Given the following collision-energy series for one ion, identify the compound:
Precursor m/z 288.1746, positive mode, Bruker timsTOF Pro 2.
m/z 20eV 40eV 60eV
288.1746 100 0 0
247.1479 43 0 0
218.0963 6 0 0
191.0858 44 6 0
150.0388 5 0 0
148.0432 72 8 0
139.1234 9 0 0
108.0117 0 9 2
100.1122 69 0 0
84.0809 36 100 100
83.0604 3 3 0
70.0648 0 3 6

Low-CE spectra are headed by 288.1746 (C13H26N3O2S+); high-CE spectra are headed by 84.0809 (C5H10N+).
Identify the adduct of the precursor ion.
[M+H]+
Give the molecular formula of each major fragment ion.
247.1479 C11H23N2O2S+; 191.0858 C7H15N2O2S+; 148.0432 C5H10NO2S+; 100.1122 C6H14N+; 84.0809 C5H10N+
So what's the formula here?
C13H25N3O2S
Can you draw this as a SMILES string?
CC(C)CCN(CCC#N)S(=O)(=O)N1CCCCC1
